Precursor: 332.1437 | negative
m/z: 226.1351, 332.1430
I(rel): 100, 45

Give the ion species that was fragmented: [M-H]-. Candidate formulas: C17H23N3O2S (-0.4 ppm), C9H19F4N7O2 (-8.0 ppm), C9H24FN5O5S (+8.3 ppm), C11H21FN7O2P (+9.4 ppm); 46 CHNOPSFCl formulas within 10 ppm. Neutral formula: C17H23N3O2S. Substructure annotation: sulfonamide; benzene ring; piperidine; imidazole. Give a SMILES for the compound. C(C)CS(=O)(=O)N1CCCC(c2nc(-c3ccccc3)c[nH]2)C1. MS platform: Bruker timsTOF Pro 2. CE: 20 eV. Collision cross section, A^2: 192.5.
